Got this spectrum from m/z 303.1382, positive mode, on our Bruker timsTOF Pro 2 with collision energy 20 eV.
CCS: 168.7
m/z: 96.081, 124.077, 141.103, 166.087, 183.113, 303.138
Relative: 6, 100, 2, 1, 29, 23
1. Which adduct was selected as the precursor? [M+H]+
2. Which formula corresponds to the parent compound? C13H22N2O4S
3. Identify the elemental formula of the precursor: C13H23N2O4S+
4. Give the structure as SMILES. O=C1CC(NC(=O)CS(=O)(=O)C(C)(C)C)CN1C1CC1
5. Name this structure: N-(1-cyclopropyl-5-oxopyrrolidin-3-yl)-2-(2-methylpropane-2-sulfonyl)acetamide
